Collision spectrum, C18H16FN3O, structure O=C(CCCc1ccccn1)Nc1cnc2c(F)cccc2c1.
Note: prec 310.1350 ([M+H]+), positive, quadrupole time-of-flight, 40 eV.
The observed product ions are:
strong (>30%): 120.081
medium (5-30%): 92.050 148.076 163.067
weak (<5%): 199.068
CCS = 177.6
